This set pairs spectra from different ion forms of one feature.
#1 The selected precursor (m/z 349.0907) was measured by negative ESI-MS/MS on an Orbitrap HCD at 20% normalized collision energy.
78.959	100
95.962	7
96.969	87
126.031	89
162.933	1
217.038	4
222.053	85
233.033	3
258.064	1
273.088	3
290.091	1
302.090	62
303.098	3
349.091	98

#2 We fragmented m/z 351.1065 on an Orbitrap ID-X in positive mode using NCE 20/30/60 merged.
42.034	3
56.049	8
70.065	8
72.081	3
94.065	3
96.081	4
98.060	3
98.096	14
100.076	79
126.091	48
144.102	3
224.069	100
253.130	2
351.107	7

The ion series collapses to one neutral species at 350.0980 from 349.0907 as [M-H]-, 350.0992 from 351.1065 as [M+H]+.
- what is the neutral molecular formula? C11H19N4O7P
- MS2 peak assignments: from the [M-H]- precursor, 302.090 C11H17N3O5P-, 222.053 C7H13NO5P-, 126.031 C4H4N3O2-, 96.969 H2O4P-, 78.959 O3P-
- Structure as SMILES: Cc1ncc([N+](=O)[O-])n1CC(CN1CCOCC1)OP(=O)(O)O
- What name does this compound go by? Dextrorotation nimorazole phosphate ester
